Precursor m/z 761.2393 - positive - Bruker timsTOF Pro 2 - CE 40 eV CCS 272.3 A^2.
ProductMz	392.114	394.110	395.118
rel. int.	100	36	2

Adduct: [2M+Na]+
Formula: C20H20ClN3O2
